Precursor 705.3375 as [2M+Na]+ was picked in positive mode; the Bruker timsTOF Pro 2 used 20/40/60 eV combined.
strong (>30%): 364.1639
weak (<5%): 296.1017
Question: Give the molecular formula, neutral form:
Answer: C19H23N3O3
Question: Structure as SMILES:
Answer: O=C(c1coc(C2CCOCC2)n1)N(c1ccccn1)C1CCCC1
